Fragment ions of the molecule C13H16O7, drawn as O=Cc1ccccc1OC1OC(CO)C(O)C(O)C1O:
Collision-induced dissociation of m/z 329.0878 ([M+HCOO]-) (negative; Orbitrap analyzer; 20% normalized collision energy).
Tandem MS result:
mz,intensity,formula
44.9977,644,CHO2-
121.0288,999,
